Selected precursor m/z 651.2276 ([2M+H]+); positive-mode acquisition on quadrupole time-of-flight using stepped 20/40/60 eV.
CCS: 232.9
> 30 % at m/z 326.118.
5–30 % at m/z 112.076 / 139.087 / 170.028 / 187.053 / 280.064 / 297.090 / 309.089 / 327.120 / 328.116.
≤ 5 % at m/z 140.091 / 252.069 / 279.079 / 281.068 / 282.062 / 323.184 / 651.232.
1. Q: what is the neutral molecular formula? C14H19N3O4S
2. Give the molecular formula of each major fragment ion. 280.064 C13H14NO4S+; 139.087 C7H11N2O+; 112.076 C6H10NO+
3. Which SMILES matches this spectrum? CC1(C(=O)NCc2ccccc2S(N)(=O)=O)CCC(=O)NC1
